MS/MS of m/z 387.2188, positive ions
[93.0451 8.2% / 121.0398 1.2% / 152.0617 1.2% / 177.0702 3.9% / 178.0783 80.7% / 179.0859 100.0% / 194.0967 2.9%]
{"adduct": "[M+H]+", "neutral_mass": "386.2107", "formula": "C24H26N4O", "precursor_ion": "C24H27N4O+", "smiles": "Cc1cnc(C(=O)NCc2ccccc2-c2ccc(CN3CCCC3)cc2)cn1", "instrument": "Bruker timsTOF Pro 2", "collision_energy": "60 eV", "ccs": "191.9"}
